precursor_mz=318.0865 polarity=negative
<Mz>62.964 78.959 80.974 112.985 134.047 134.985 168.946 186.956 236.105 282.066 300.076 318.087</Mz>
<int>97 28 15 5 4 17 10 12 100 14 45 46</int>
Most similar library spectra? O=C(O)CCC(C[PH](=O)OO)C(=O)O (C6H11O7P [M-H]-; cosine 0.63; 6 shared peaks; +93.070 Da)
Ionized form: [M-H]-
What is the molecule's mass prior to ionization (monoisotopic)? 319.0950
What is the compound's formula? C9H23NO7P2
Which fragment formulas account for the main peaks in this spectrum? 300.076 C9H20NO6P2-, 236.105 C9H19NO4P-, 62.964 O2P-
Neutral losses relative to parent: H2O (water) to 300.076
Does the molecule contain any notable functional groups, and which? alcohol; tertiary amine
Can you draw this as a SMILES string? C(O)(CCN(C)CCCCC)(P(=O)(O)O)P(=O)(O)O
What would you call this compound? Ibandronic Acid
MS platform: Orbitrap ID-X
Which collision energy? stepped or merged NCE 20/30/60
